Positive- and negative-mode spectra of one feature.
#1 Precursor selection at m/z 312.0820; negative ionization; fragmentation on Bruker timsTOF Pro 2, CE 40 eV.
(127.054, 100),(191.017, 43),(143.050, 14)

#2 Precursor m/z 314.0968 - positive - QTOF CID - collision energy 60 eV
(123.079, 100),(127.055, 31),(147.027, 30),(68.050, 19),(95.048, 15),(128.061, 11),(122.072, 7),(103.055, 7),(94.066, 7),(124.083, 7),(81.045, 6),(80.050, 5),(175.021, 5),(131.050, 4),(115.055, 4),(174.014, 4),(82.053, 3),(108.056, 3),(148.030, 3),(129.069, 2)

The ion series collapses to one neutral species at 313.0893 from 312.0820 as [M-H]-, 313.0895 from 314.0968 as [M+H]+.
1. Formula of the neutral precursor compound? C16H15N3O2S
2. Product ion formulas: from the [M+H]+ precursor, 175.021 C10H7OS+; 147.027 C9H7S+; 127.055 C10H7+; 122.072 C6H8N3+
3. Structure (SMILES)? O=S(=O)(Cc1nc(C2CC2)n[nH]1)c1ccc2ccccc2c1
